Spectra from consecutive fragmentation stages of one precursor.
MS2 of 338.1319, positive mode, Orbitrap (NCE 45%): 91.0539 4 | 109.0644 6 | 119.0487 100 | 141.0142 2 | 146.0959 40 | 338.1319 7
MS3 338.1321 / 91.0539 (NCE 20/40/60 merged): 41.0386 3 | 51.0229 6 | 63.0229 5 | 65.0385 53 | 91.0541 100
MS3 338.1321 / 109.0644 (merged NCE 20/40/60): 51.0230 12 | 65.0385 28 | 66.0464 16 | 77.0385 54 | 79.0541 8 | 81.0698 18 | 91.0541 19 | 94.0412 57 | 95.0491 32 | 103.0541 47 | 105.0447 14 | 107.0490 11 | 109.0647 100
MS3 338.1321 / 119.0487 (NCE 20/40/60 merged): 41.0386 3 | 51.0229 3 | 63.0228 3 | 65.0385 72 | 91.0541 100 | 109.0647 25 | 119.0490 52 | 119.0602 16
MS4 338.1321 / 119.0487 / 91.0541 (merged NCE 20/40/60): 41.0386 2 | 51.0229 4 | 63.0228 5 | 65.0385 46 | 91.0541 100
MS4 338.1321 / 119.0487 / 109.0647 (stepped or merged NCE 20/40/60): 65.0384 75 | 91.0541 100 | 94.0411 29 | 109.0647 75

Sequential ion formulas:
C19H20N3OS+, minus C12H13N3OS gives C7H7+
C19H20N3OS+, minus C11H13N3S gives C8H7O+, minus CO gives C7H7+
- Name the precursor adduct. [M+H]+
- Which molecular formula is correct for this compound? C19H19N3OS
- Putative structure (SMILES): Cc1cccc(C(=O)Nc2nnc(-c3c(C)cc(C)cc3C)s2)c1
